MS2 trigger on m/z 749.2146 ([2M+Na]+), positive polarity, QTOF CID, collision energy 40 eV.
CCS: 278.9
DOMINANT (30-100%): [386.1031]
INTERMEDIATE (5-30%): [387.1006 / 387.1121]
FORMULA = C19H14FN5O2
RDBE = 15
